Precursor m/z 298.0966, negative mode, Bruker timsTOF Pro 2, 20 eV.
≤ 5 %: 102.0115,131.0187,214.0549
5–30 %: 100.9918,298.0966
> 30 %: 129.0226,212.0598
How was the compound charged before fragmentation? [M-H]-. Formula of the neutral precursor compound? C13H18ClN3O3. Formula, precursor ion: C13H17ClN3O3-. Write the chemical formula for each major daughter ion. 212.0598 C9H11ClN3O-, 129.0226 C5H6ClN2-, 100.9918 C3H2ClN2-. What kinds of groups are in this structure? carboxylic acid; amide; pyrazole; aryl chloride. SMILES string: CCn1ncc(Cl)c1C(=O)N(CC(C)C(=O)O)C1CC1.
